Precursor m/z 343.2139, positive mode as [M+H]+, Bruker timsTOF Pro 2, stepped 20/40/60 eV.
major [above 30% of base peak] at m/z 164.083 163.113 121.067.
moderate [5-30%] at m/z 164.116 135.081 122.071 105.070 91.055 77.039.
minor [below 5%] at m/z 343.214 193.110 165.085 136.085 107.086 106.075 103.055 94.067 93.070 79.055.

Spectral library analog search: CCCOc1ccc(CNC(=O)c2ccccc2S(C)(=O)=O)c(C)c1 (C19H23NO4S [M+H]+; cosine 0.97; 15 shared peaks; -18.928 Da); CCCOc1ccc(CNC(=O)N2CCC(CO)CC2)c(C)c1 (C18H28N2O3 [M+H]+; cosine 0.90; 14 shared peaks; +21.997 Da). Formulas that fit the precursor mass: C19H26N4O2 (+3.1 ppm), C15H32ClFN2O3 (-5.6 ppm), C16H32F2O3S (+7.6 ppm), C12H31FN6S2 (+8.9 ppm); 32 CHNOPSFCl formulas within 10 ppm. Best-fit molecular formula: C19H26N4O2. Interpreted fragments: 164.083 C8H10N3O+; 163.113 C11H15O+; 135.081 C9H11O+; 121.067 C8H9O+; 105.070 C8H9+. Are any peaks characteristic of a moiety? 91.055 = benzyl/tropylium, 77.039 = phenyl. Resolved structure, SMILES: c1(CNC(=O)NC2CCc3[nH]ncc3C2)ccc(C)cc1OCCC. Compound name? 1-[(4-methyl-2-propoxyphenyl)methyl]-3-(4,5,6,7-tetrahydro-1H-indazol-5-yl)urea.
